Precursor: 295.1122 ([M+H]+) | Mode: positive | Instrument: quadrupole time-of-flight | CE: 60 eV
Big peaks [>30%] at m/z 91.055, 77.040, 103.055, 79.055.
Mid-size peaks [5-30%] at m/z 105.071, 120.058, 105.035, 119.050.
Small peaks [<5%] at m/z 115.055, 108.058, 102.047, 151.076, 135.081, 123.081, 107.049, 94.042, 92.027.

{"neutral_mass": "294.1038", "precursor_ion": "C14H19N2O3S+", "fragments": "103.055 C8H7+, 91.055 C7H7+, 77.040 C6H5+", "diagnostic_ions": "91.055 = benzyl/tropylium; 77.040 = phenyl", "formula": "C14H18N2O3S", "rdbe": "7", "groups": "methoxy; benzene ring; pyrazole", "smiles": "CCc1cc(S(=O)(=O)n2nc(C)cc2C)ccc1OC"}
